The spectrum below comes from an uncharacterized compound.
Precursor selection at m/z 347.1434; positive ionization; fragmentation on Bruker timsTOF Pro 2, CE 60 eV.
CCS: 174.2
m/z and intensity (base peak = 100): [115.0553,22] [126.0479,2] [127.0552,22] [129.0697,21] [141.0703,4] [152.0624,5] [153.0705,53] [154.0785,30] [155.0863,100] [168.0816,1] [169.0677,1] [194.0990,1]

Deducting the [M+H]+ adduct from the precursor gives 347.1434 - 1.0073 = 346.1361 Da.
Mass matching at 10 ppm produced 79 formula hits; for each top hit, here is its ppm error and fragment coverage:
C13H17F3N6O2 -1.1 ppm, 100%
C14H21F2N4O2P -2.6 ppm, 100%
C18H22N2O3S +2.9 ppm, 100%
C16H19FN6S -4.2 ppm, 100%
Candidates C18H22N2O3S and C13H17F3N6O2 share identical fragment coverage; final call C18H22N2O3S (+2.9 ppm, RDBE 9).
Observed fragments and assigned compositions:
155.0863 C12H11+, loss of C6H12N2O3S
154.0785 C12H10+, loss of C6H13N2O3S
153.0705 C12H9+, loss of C6H14N2O3S
152.0624 C12H8+, loss of C6H15N2O3S
141.0703 C11H9+, loss of C7H14N2O3S
129.0697 C10H9+, loss of C8H14N2O3S
127.0552 C10H7+, loss of C8H16N2O3S
For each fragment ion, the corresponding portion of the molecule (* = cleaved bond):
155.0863 *CCc1cccc2ccccc12
154.0785 *CCc1cccc2ccccc12
153.0705 *CCc1cccc2ccccc12
141.0703 *Cc1cccc2ccccc12
So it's CN(CCc1cccc2ccccc12)C(=O)NC1CCS(=O)(=O)C1, which fits C18H22N2O3S.
